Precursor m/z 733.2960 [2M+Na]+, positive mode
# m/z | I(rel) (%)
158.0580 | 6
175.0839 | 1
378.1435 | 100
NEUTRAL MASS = 355.1532
FORMULA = C19H21N3O4
FRAGMENTS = 378.1435 C19H21N3NaO4+; 158.0580 C8H9NNaO+
SMILES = Cc1cc(C)c(CNC(=O)CN2C(=O)C(C)Oc3ccccc32)c(=O)[nH]1
INSTRUMENT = Bruker timsTOF Pro 2
COLLISION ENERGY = 20/40/60 eV combined
CCS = 260.6
